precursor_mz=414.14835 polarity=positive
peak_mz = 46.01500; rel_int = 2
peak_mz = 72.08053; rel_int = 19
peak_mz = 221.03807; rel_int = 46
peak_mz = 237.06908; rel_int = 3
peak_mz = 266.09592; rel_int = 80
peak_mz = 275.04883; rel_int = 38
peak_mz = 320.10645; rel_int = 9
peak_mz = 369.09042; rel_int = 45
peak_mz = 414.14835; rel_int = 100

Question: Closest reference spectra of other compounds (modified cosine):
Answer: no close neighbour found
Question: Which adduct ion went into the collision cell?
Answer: [M+H]+
Question: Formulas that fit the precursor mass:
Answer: C21H23N3O4S (+0.4 ppm), C16H26F2NO7P (-1.0 ppm), C21H21ClFN5O (-1.9 ppm), C26H20FNO3 (-4.0 ppm), C23H24ClNO4 (+4.1 ppm); 83 CHNOPSFCl formulas within 5 ppm
Question: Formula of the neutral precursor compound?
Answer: C21H23N3O4S
Question: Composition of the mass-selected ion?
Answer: C21H24N3O4S+
Question: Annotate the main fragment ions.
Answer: 369.09042 C19H17N2O4S+; 320.10645 C15H18N3O3S+; 266.09592 C12H16N3O2S+; 221.03807 C10H9N2O2S+; 72.08053 C4H10N+
Question: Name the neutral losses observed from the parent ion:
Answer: C2H7N (dimethylamine or ethylamine) to 369.09042
Question: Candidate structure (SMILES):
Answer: CN(C)CCN(C(=O)CCOc1ccccc1)c1nc2cc3c(cc2s1)OCO3
Question: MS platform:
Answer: Orbitrap ID-X
Question: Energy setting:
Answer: NCE 20
